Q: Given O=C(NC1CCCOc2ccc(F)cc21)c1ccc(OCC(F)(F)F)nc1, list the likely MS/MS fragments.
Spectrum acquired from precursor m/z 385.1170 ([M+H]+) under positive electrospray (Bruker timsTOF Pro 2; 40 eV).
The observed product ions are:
109.045|82 C7H6F+; 117.070|5 C9H9+; 125.040|15 C7H6FO+; 137.040|4 C8H6FO+; 137.077|28 C9H10F+; 147.061|4 C10H8F+; 165.072|100 C10H10FO+; 204.027|22; 221.054|17
CCS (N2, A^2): 190.8
